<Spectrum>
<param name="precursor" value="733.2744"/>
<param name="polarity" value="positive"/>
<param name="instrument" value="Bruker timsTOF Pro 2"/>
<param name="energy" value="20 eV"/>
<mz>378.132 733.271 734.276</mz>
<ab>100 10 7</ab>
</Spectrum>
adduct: [2M+Na]+
neutral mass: 355.1420
formula: C20H21NO5
fragments: 378.132 C20H21NNaO5+
